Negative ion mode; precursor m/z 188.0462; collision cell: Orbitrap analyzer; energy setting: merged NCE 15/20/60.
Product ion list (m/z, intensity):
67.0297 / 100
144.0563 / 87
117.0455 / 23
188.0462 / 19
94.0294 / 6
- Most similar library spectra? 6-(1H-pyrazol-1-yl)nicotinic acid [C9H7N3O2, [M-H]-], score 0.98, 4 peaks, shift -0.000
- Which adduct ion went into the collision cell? [M-H]-
- Which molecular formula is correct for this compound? C9H7N3O2
- Substructure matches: carboxylic acid; pyridine; pyrazole
- So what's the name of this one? 2-(1H-Pyrazol-1-yl)isonicotinic acid
- Structure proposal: O=C(O)c1ccnc(-n2cccn2)c1
